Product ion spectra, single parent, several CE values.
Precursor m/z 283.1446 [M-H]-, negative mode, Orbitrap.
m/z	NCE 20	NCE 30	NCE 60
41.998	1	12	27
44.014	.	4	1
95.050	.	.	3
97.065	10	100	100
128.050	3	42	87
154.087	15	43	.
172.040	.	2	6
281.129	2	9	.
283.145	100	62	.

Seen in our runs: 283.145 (C17H19N2O2-) tops the low-energy scan, 97.065 (C6H9O-) tops the high-energy scan.
Identify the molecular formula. C17H20N2O2
Connectivity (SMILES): O=C(NCC1(CO)CCCC1)c1ccnc2ccccc12
